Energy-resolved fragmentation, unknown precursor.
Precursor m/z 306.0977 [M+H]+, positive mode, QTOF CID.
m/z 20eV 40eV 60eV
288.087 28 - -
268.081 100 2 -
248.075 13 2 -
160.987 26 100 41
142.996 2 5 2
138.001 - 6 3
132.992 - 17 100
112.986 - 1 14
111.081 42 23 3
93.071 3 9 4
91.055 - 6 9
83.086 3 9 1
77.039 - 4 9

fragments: 288.087 C13H16F2NO2S+, 160.987 C6H3F2OS+, 112.986 C5H2FS+, 111.081 C7H11O+
formula: C13H17F2NO3S
smiles: O=C(NCCC1(O)CCCOC1)c1ccsc1C(F)F
